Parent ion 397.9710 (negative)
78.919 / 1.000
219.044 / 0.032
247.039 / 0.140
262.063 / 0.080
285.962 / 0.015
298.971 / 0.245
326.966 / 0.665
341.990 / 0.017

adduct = [M+Cl]-
neutral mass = 363.0019
formula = C15H11BrFN3O2
diagnostic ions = 78.919 = bromide
rdbe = 11
smiles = COc1cc2c(Nc3ccc(Br)cc3F)ncnc2cc1O
instrument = Orbitrap ID-X
collision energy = NCE 60
